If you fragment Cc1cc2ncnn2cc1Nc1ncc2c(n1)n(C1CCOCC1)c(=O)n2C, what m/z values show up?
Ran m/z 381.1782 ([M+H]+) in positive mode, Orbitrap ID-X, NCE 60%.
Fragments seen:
30-100%: 167.0569 255.0996 270.1111 297.1221. 5-30%: 55.0544 67.0543 95.0606 122.0715 241.0967 242.1047 253.0843 280.0955.
